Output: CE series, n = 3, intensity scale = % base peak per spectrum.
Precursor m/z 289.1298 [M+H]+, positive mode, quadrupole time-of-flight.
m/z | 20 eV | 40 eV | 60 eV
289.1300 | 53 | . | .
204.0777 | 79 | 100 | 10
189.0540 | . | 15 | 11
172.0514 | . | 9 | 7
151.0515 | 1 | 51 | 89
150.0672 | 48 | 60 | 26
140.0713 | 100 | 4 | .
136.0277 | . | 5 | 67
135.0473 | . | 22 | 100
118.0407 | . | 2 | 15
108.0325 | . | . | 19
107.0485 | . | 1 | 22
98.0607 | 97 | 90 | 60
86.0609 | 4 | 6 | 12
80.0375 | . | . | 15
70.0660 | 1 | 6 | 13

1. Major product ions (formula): 204.0777 C10H10N3O2+, 151.0515 C7H7N2O2+, 150.0672 C7H8N3O+, 136.0277 C6H4N2O2+, 118.0407 C6H4N3+, 108.0325 C5H4N2O+, 98.0607 C5H8NO+, 86.0609 C4H8NO+
2. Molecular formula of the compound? C14H16N4O3
3. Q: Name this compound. 1-{2-[3-(6-methoxypyridin-3-yl)-1,2,4-oxadiazol-5-yl]ethyl}pyrrolidin-2-one
4. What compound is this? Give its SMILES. COc1ccc(-c2noc(CCN3CCCC3=O)n2)cn1
